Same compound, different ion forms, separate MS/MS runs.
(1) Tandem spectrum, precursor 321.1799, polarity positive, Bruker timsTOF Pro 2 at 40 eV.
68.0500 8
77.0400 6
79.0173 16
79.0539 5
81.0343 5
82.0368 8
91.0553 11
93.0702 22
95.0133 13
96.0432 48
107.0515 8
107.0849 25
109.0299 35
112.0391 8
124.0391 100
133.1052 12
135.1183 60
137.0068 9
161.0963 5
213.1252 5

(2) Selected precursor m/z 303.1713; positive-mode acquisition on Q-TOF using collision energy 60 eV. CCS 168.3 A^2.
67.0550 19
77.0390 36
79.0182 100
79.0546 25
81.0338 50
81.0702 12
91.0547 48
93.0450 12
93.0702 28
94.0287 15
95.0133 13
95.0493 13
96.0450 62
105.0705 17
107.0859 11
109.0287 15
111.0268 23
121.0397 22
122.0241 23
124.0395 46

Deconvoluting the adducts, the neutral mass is 320.1726 from 321.1799 as [M+H]+, 320.1746 from 303.1713 as [M+H-H2O]+.
Formula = C17H24N2O4
Fragments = from the [M+H-H2O]+ precursor, 124.0395 C6H6NO2+, 96.0450 C5H6NO+, 91.0547 C7H7+, 81.0338 C5H5O+, 79.0182 C5H3O+
Smiles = C1CCCCC1C1(O)CC(C(=O)NCc2ccc(C(N)=O)o2)C1
Name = 5-{[(3-cyclohexyl-3-hydroxycyclobutyl)formamido]methyl}furan-2-carboxamide
